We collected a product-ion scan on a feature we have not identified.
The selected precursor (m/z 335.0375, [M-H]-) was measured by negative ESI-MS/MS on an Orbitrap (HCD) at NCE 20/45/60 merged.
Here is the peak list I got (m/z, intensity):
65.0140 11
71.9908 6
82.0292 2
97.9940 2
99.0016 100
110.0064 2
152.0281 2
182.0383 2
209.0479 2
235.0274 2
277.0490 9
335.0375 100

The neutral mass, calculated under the [M-H]- assumption, is 335.0375 + 1.0073 = 336.0448 Da.
Taking C14H13ClN4O2S from the 62 candidates at 5 ppm (0.0 ppm error, RDBE 10).
Here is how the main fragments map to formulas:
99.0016 C3H3N2S-, loss of C11H9ClN2O2
65.0140 C3HN2-, loss of C11H11ClN2O2S
Note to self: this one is O=C(CN1CCN(c2cccc(Cl)c2)C1=O)Nc1nccs1, C14H13ClN4O2S.
Isomers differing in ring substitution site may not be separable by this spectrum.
